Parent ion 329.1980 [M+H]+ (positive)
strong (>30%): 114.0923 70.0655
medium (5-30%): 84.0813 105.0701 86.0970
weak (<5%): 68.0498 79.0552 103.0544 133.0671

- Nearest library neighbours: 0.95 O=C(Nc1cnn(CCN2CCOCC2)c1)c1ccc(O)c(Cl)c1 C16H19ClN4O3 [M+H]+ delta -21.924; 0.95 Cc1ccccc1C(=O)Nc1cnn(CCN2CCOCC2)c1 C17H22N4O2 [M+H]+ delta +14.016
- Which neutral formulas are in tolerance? C18H24N4O2 (+2.4 ppm), C17H28O6 (+6.5 ppm), C11H29FN6S2 (+8.6 ppm); 30 CHNOPSFCl formulas within 10 ppm
- Best-fit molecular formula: C18H24N4O2
- Fragment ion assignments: 114.0923 C6H12NO+, 105.0701 C8H9+, 86.0970 C5H12N+, 84.0813 C5H10N+, 70.0655 C4H8N+
- Enter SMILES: Cc1cc(C)cc(C(=O)Nc2cnn(CCN3CCOCC3)c2)c1
- Instrument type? Bruker timsTOF Pro 2
- Collision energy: 60 eV
- CCS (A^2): 193.0
